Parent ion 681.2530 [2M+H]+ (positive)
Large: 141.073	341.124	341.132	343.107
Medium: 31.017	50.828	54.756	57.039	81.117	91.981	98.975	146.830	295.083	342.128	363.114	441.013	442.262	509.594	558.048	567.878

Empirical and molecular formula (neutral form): C16H18F2N2O4. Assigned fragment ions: 31.017 CH3O+. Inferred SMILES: CCOC(=O)c1cc(F)c(F)cc1NC(=O)C1CCN(C(C)=O)C1. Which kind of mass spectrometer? Bruker timsTOF Pro 2. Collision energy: 40 eV. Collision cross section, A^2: 232.0.
